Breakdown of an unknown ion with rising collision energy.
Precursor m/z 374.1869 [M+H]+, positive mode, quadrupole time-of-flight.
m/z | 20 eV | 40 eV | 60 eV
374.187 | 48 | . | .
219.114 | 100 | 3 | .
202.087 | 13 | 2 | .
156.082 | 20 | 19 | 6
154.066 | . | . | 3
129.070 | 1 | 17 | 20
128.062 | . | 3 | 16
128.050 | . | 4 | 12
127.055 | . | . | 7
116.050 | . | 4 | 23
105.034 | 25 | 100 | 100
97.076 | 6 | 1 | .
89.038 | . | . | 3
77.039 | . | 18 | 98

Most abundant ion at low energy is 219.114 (C12H15N2O2+); at high energy it is 105.034 (C7H5O+).
1. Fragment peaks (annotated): 219.114 C12H15N2O2+; 202.087 C12H12NO2+; 156.082 C11H10N+; 129.070 C10H9+; 128.062 C10H8+; 128.050 C9H6N+; 116.050 C8H6N+; 105.034 C7H5O+
2. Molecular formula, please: C23H23N3O2
3. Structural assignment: N#Cc1ccc(C2(NC(=O)C3CCN(C(=O)c4ccccc4)C3)CCC2)cc1
